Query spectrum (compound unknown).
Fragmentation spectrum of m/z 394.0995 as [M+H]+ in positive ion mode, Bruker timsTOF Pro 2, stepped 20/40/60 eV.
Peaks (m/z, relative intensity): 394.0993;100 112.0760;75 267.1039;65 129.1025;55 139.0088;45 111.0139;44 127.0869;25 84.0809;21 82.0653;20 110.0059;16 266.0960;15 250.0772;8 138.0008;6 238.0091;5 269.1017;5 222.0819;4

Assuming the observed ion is [M+H]+, M is 394.0995 - 1.0073 = 393.0922 Da.
Formula: C18H20ClN3O3S, +2.1 ppm, RDBE 10 (one of 167 candidates at 10 ppm).
Interpreting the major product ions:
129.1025 C6H13N2O+, loss of C12H8ClNO2S
127.0869 C6H11N2O+, loss of C12H10ClNO2S
112.0760 C6H10NO+, loss of C12H11ClN2O2S
111.0139 C5H5NS+, loss of C13H16ClN2O3
110.0059 C5H4NS+, loss of C13H17ClN2O3
84.0809 C5H10N+, loss of C13H11ClN2O3S; tetrahydropyridinium (piperidine type)
82.0653 C5H8N+, loss of C13H13ClN2O3S
The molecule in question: 1-(2-{2-[(4-chlorophenoxy)methyl]-1,3-thiazol-4-yl}acetyl)piperidine-4-carboxamide (C18H20ClN3O3S), SMILES NC(=O)C1CCN(C(=O)Cc2csc(COc3ccc(Cl)cc3)n2)CC1.
